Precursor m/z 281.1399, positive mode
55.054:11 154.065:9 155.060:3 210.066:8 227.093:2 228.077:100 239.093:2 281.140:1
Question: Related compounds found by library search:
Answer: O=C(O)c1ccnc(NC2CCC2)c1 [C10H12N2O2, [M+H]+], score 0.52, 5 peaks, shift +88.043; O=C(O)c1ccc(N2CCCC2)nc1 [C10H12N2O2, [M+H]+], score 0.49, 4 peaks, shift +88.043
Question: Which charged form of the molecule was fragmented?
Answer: [M+H]+
Question: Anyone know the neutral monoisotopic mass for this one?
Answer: 280.1324
Question: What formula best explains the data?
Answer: C16H16N4O
Question: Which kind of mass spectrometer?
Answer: Orbitrap ID-X
Question: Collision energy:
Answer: 30% (normalized)
